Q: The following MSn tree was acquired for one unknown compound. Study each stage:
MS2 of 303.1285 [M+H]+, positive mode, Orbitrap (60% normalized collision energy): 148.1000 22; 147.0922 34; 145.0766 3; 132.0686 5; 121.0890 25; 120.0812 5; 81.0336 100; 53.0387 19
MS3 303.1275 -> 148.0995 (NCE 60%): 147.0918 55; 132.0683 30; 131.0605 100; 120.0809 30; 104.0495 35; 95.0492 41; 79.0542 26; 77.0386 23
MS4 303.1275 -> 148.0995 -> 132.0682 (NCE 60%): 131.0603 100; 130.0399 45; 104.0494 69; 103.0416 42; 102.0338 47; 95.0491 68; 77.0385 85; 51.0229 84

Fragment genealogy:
C15H19N4OS+ -(C6H7N2OS)-> C9H12N2+ -(CH4)-> C8H8N2+
formula: C15H18N4OS
smiles: c1ccoc1CNC(=S)NN=Cc1ccc(N(C)C)cc1
